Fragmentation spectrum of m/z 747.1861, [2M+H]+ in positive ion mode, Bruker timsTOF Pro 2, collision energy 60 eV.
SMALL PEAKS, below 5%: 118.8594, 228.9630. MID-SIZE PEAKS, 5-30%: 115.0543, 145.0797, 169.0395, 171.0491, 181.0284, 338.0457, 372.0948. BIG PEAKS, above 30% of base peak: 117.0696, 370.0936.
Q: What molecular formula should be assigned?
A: C18H16FN3O3S
Q: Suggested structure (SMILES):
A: Cc1ccc(F)cc1-c1nnc(NS(=O)(=O)c2ccc3c(c2)CCC3)o1
Q: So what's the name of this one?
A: N-[5-(5-fluoro-2-methylphenyl)-1,3,4-oxadiazol-2-yl]-2,3-dihydro-1H-indene-5-sulfonamide
